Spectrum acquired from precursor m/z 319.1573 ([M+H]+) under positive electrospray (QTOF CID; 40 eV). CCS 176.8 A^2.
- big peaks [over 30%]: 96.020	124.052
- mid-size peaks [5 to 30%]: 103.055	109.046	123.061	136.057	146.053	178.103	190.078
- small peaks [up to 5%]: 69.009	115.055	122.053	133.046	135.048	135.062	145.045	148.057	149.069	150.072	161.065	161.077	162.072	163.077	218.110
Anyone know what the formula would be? C16H19FN4O2. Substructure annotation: amide, benzene ring, morpholine, aryl fluoride. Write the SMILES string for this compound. c1cc(C2CN(C(=O)c3cnn(CC)n3)CC(C)O2)ccc1F. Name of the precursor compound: 4-(2-ethyl-2H-1,2,3-triazole-4-carbonyl)-2-(4-fluorophenyl)-6-methylmorpholine.
